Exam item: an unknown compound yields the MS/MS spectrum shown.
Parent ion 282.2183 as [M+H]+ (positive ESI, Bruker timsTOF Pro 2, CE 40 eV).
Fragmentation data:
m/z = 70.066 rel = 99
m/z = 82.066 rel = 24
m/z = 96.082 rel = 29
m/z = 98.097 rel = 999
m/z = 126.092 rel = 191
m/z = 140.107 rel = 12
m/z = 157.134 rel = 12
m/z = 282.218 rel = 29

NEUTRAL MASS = 281.2103
PRECURSOR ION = C15H28N3O2+
FRAGMENTS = 126.092 C7H12NO+; 98.097 C6H12N+; 70.066 C4H8N+
FORMULA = C15H27N3O2
RDBE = 4
GROUPS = amide, tertiary amine, piperidine
SMILES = CNC(=O)CC1CCN(C(=O)C2CCCN(C)C2)CC1
